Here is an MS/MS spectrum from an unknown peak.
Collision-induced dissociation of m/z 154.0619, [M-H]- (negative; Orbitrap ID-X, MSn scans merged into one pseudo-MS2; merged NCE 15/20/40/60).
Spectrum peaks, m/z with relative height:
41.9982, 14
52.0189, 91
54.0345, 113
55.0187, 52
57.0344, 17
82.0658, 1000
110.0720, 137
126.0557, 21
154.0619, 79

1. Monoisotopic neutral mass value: 155.0695
2. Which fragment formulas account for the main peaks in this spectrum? 110.0720 C5H8N3-
3. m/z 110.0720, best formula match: C5H8N3-
4. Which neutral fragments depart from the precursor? CO2 (carbon dioxide) to 110.0720
5. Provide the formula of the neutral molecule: C6H9N3O2
6. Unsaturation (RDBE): 4
7. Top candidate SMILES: CCn1nnc(C)c1C(=O)O
8. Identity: 1-ethyl-4-methyl-1H-1,2,3-triazole-5-carboxylic acid
